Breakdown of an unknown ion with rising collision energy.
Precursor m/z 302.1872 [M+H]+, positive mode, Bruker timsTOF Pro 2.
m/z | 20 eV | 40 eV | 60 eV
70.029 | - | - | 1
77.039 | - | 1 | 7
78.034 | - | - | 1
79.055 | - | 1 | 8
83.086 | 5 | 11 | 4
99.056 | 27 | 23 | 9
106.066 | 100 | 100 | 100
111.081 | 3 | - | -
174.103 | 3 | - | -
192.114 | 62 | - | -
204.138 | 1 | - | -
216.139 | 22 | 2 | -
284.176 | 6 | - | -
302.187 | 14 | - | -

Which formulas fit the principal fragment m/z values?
216.139 C14H18NO+, 192.114 C10H14N3O+, 106.066 C7H8N+, 99.056 C4H7N2O+, 83.086 C6H11+
Which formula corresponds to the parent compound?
C17H23N3O2
SMILES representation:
O=C(CC1CCCC1)Nc1ccccc1CN1CCNC1=O
Library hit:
2-cyclopentyl-N-{2-[(2-oxoimidazolidin-1-yl)methyl]phenyl}acetamide
